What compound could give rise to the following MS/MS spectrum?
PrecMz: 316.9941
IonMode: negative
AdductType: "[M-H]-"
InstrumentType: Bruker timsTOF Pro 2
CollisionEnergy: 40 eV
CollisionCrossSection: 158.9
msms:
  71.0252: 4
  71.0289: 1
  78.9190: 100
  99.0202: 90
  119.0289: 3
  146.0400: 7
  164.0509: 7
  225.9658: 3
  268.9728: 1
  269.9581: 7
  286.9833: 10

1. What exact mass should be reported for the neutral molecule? 318.0015
2. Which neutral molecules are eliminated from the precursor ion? CH2O (formaldehyde) to 286.9833
3. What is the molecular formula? C11H12BrFN2O3
4. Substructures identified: amide, alcohol, benzene ring, aryl fluoride, aryl bromide
5. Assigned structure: Cc1c(Br)cc(F)cc1C(=O)NC(CO)C(N)=O
